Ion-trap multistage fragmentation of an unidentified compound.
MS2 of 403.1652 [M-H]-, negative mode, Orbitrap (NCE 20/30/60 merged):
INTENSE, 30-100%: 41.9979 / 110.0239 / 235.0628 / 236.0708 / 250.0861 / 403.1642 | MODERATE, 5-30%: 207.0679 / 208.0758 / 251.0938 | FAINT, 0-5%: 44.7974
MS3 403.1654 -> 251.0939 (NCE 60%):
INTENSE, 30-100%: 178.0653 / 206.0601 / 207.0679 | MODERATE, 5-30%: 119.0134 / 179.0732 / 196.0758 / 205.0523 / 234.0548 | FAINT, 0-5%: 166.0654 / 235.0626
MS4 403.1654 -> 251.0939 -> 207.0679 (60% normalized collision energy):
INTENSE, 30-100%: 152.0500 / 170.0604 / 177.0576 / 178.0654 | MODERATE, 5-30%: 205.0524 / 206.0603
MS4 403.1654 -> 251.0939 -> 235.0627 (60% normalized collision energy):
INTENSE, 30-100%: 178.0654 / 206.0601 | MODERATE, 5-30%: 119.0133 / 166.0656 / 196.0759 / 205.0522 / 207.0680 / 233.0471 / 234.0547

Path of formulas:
C24H23N2O4- -(C8H10NO2)-> C16H13NO2- -(C2H4O)-> C14H9NO-
C24H23N2O4- -(C8H10NO2)-> C16H13NO2- -(CH4)-> C15H9NO2-
{"formula": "C24H24N2O4", "smiles": "O(C)c1cc(C(CNC(=O)c2ccco2)c2c[nH]c3ccccc23)ccc1OCC"}
